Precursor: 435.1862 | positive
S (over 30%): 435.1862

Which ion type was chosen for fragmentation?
[M+H]+
Monoisotopic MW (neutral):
434.1788
MolecularFormula:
C21H27FN4O3S
Instrument:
Orbitrap ID-X
Energy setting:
NCE 20%
